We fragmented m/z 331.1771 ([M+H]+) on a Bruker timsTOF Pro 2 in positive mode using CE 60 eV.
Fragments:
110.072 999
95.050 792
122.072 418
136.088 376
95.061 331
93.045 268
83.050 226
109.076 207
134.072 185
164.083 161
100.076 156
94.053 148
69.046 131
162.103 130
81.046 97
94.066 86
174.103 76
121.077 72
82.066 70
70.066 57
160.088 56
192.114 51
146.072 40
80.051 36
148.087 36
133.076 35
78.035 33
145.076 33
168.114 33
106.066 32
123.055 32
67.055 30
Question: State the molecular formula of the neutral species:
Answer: C17H22N4O3
Question: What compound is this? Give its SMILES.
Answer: Cc1nccc(NC2COCCC2NC(=O)Cc2occc2C)n1
